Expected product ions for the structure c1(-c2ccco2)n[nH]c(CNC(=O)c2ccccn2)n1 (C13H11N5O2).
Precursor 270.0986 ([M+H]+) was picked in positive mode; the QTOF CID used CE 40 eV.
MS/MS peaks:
strong (>30%): 78.034 94.029 148.051
medium (5-30%): 105.045 106.029
weak (<5%): 93.034
Ion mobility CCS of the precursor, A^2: 160.0
